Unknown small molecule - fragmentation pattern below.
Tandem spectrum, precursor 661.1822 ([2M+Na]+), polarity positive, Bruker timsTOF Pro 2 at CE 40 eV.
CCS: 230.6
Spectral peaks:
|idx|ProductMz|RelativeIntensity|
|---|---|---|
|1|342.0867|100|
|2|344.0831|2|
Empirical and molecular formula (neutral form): C13H16F3N3OS. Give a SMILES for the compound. CC(Sc1ccc(C(F)(F)F)nn1)C(=O)N1CCCCC1.
